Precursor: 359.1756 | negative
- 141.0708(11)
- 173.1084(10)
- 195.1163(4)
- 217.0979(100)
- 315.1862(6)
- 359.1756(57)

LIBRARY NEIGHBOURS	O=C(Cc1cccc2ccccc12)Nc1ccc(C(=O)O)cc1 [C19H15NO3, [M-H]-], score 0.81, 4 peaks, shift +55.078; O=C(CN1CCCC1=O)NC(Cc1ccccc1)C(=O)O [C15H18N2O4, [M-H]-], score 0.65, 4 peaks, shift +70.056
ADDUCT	[M-H]-
CANDIDATE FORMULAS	C23H24N2O2 (-2.5 ppm), C12H30Cl2N6O2 (+6.0 ppm), C15H28F4N2OS (-8.2 ppm); 55 CHNOPSFCl formulas within 10 ppm
FORMULA	C23H24N2O2
PRECURSOR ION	C23H23N2O2-
SMILES	C1CN(Cc2ncccc2C(=O)O)C(C)(Cc2cccc3ccccc23)C1
INSTRUMENT	Bruker timsTOF Pro 2
COLLISION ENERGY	20 eV
CCS	200.1
